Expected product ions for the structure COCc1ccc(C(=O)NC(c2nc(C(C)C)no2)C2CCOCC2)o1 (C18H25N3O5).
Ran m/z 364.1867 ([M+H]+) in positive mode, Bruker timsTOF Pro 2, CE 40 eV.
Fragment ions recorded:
(81.034, 5)
(83.050, 11)
(97.065, 17)
(109.029, 6)
(111.045, 40)
(124.039, 6)
(138.056, 3)
(139.040, 100)
(156.066, 2)
(192.102, 3)
